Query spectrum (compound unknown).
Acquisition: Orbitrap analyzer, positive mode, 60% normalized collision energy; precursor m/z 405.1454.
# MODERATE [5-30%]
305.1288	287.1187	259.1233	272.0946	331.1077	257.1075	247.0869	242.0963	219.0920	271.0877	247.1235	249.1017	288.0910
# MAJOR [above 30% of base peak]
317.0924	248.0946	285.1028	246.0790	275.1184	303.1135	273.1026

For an [M+H]+ ion, the uncharged species has mass 405.1454 - 1.0073 = 404.1381 Da.
Against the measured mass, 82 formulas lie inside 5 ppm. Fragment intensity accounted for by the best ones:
C16H20N8O3S +0.5 ppm, 95%
C16H25F4O5P +1.4 ppm, 96%
C23H20N2O5 +2.2 ppm, 97%
Result: C23H20N2O5 (+2.2 ppm, RDBE 15). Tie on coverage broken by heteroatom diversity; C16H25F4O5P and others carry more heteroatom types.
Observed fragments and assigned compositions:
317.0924 C19H13N2O3+, loss of C4H8O2
285.1028 C19H13N2O+, loss of C4H8O4
275.1184 C18H15N2O+, loss of C5H6O4
248.0946 C16H12N2O+, loss of C7H9O4
246.0790 C16H10N2O+, loss of C7H11O4
Fragment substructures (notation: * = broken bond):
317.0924 *CC1(*)C(=O)OCc2c1cc1n(c2=O)Cc2cc3ccccc3nc2-1
248.0946 *Cc1c(*)cc2n(c1=O)Cc1cc3ccccc3nc1-2
246.0790 *Cc1c(*)cc2n(c1=O)Cc1cc3ccccc3nc1-2
Compound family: Camptothecins
Verdict: Camptothecin-20-O-propionate, formula C23H20N2O5, SMILES CCC(=O)OC1(CC)C(=O)OCc2c1cc1n(c2=O)Cc2cc3ccccc3nc2-1.
